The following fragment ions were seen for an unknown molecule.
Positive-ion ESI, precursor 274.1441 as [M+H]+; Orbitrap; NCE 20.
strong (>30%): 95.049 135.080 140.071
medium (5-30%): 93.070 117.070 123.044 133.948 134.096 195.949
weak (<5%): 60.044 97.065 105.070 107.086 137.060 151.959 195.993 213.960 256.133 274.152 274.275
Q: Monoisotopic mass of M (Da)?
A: 273.1365
Q: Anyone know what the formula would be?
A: C16H19NO3
Q: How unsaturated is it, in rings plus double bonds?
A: 8
Q: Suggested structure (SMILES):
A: Cc1ccc(CC(=O)NC(CO)c2ccccc2C)o1
